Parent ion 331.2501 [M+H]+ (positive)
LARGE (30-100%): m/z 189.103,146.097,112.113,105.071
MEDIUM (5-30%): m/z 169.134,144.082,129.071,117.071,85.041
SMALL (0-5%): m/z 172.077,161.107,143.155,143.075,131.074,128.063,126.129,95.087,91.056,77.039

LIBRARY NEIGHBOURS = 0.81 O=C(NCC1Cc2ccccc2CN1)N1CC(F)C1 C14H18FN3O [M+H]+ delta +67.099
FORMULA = C19H30N4O
SMILES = CNCCC1CCN(C(=O)NCC2Cc3ccccc3CN2)CC1
INSTRUMENT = Bruker timsTOF Pro 2
COLLISION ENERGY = 40 eV
